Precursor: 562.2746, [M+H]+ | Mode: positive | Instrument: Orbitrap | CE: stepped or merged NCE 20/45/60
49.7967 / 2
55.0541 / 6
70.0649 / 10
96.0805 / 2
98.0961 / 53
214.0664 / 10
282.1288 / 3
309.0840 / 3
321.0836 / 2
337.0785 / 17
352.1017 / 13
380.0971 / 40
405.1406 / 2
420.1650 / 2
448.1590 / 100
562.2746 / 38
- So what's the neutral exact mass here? 561.2675
- What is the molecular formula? C27H34F3N7O3
- Structural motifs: amide; lactam; methoxy; tertiary amine; aniline nitrogen; benzene ring; piperidine
- Compound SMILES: C1(N2CC(F)(F)C(=O)N(C)c3cnc(Nc4cc(F)c(C(=O)NC5CCN(C)CC5)cc4OC)nc32)CCCC1
